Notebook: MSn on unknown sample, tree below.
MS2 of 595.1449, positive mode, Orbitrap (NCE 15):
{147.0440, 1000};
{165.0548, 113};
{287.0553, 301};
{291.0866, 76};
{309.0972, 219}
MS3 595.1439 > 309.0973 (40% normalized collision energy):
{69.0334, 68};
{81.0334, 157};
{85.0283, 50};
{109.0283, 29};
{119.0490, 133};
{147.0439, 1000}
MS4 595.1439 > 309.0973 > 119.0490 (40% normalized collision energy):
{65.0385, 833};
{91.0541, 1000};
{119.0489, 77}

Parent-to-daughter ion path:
C30H27O13+ -(C15H10O6)-> C15H17O7+ -(C7H10O6)-> C8H7O+
1. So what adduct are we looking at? [M+H]+
2. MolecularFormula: C30H26O13
3. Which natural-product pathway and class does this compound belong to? Shikimates and Phenylpropanoids; Flavonoids
4. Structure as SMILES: O=C(C=Cc1ccc(O)cc1)OCC1OC(Oc2c(-c3ccc(O)cc3)oc3cc(O)cc(O)c3c2=O)C(O)C(O)C1O
5. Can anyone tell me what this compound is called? Tiliroside
